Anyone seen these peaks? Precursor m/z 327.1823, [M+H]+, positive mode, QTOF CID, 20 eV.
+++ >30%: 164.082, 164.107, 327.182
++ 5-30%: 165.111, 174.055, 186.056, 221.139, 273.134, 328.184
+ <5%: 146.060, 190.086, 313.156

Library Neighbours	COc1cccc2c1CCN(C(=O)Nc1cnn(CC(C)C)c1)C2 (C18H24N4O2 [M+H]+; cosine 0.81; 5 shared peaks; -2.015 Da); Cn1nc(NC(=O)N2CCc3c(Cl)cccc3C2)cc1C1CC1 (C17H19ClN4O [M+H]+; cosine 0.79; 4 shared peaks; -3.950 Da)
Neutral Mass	326.1743
Candidate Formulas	C15H31FO2S2 (+0.2 ppm), C12H28Cl2N6 (-0.7 ppm), C18H22N4O2 (+2.3 ppm), C15H26ClF3N2 (+4.2 ppm), C16H21F3N4 (+9.8 ppm); 33 CHNOPSFCl formulas within 10 ppm
Formula	C18H22N4O2
Fragments	273.134 C14H17N4O2+, 164.107 C10H14NO+, 164.082 C8H10N3O+
Groups	urea; benzene ring; pyrazole
Smiles	CC1COc2ccccc2CN1C(=O)Nc1cnn(C2CCC2)c1
